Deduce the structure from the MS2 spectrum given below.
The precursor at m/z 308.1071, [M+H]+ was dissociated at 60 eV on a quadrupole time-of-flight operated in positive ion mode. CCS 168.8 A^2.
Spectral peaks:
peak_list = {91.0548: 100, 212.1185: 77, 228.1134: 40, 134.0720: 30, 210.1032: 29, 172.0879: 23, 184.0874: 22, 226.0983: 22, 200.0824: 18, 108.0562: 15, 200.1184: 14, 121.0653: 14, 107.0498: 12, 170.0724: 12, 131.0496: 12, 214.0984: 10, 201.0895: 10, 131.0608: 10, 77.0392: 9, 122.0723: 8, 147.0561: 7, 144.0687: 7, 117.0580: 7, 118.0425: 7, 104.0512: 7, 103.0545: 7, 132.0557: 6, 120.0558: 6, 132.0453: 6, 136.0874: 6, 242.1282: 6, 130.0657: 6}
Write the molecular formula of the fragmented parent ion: C14H18N3O3S+
Which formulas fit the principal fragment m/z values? 228.1134 C13H14N3O+, 212.1185 C13H14N3+, 210.1032 C13H12N3+, 134.0720 C7H8N3+, 91.0548 C7H7+
Calculated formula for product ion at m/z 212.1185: C13H14N3+
Give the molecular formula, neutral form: C14H17N3O3S
Annotated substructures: methoxy; benzene ring
SMILES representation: COc1ccccc1Cc1nnc2n1CCS(=O)(=O)CC2
